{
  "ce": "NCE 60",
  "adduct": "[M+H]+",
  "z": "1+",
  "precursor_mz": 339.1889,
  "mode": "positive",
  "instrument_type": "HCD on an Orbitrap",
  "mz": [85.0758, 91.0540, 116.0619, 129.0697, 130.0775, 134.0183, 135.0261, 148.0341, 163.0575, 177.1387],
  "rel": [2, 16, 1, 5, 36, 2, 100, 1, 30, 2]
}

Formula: C21H26N2S
Smiles: c1ccc(CN2CCN(C3CCCSc4ccccc43)CC2)cc1
